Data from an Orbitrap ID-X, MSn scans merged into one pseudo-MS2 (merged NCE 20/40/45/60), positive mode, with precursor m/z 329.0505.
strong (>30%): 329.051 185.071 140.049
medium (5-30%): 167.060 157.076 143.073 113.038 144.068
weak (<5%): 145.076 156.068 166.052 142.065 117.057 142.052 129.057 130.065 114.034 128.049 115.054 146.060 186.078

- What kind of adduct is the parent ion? [M+H]+
- Formula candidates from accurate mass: C16H13N2O2PS (-1.0 ppm), C17H13ClN2OS (-1.5 ppm), C8H12F4O9 (+4.5 ppm), C8H12ClF2N6O2P (+5.0 ppm); 51 CHNOPSFCl formulas within 5 ppm
- Deduce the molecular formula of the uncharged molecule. C17H13ClN2OS
- Proposed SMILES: O=C(CSc1ccc(Cl)cc1)Nc1cccc2ncccc12
